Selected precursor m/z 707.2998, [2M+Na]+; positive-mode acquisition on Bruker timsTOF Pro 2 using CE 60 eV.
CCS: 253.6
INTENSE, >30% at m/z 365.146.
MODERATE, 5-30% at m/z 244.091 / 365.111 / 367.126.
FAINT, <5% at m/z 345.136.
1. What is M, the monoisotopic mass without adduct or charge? 342.1555
2. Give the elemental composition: C17H21F3N2O2
3. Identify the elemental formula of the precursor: C34H42F6N4NaO4+
4. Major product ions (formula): 244.091 C13H13F2NNa+
5. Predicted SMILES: CN(C(=O)CC1CCCCC(=O)N1)C(c1ccccc1)C(F)(F)F
6. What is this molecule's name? N-methyl-2-(7-oxoazepan-2-yl)-N-(2,2,2-trifluoro-1-phenylethyl)acetamide
